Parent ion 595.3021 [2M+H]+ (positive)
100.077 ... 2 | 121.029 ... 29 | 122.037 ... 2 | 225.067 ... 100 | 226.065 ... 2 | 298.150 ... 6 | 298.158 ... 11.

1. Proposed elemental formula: C17H19N3O2
2. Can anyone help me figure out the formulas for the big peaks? 225.067 C13H9N2O2+
3. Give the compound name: N-[4-(diethylcarbamoyl)phenyl]pyridine-4-carboxamide
4. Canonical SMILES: CCN(CC)C(=O)c1ccc(NC(=O)c2ccncc2)cc1
5. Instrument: Bruker timsTOF Pro 2
6. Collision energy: 60 eV
7. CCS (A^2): 240.6
